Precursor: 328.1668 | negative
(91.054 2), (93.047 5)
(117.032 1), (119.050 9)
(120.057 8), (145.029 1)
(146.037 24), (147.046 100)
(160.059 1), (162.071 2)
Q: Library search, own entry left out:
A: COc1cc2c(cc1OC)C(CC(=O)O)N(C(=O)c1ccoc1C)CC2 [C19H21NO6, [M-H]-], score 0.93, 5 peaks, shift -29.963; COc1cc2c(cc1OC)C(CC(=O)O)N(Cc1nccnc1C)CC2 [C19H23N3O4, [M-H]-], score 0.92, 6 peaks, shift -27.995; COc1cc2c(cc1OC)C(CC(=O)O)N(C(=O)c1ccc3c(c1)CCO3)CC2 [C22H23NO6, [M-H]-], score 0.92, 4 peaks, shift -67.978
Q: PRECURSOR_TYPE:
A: [M-H]-
Q: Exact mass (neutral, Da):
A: 329.1739
Q: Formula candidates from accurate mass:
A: C18H23N3O3 (+0.4 ppm), C13H23F4N3O2 (+4.4 ppm), C10H24FN5O6 (+9.2 ppm); 36 CHNOPSFCl formulas within 10 ppm
Q: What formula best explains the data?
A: C18H23N3O3
Q: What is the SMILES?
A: c12cc(OC)c(OC)cc1CCN(C(=O)CCc1c[nH]cn1)CC2
Q: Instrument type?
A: Bruker timsTOF Pro 2
Q: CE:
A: 60 eV
Q: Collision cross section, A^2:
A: 179.9
